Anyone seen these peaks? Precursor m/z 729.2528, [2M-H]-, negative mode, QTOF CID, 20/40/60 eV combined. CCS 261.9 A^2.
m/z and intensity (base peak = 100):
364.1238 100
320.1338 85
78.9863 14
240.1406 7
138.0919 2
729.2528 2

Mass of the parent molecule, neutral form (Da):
365.1297
Top-ranked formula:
C18H23NO5S
Determine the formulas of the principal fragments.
320.1338 C17H22NO3S-; 240.1406 C16H18NO-; 78.9863 CH3O2S-
Molecular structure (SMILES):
c1(CNC(=O)C2(C(=O)O)CC3(CCC3)C2)ccccc1CS(C)(=O)=O
